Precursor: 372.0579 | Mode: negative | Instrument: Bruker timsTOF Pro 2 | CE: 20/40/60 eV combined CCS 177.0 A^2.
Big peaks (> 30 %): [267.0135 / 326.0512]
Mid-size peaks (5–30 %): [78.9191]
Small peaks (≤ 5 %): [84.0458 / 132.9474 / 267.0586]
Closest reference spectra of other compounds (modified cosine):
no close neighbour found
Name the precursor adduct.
[M+HCOO]-
Neutral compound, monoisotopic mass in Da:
327.0582
Assigned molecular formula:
C13H18BrN3O2
Unsaturation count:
6
Moieties:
amide, alcohol, pyridine, piperidine, aryl bromide
What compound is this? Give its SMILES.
Cc1cc(Br)cnc1N1CCCC(O)(CC(N)=O)C1
Name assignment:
2-[1-(5-bromo-3-methylpyridin-2-yl)-3-hydroxypiperidin-3-yl]acetamide
